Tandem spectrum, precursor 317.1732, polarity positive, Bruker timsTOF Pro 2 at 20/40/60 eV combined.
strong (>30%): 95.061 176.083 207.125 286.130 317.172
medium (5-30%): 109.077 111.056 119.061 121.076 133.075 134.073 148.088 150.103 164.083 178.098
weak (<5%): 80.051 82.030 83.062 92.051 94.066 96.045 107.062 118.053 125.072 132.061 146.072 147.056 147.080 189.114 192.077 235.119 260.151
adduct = [M+H]+
formula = C15H20N6O2
smiles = c1(CNC2CC(=O)N(C)C2c2ccnn2C)nc(C2CC2)no1
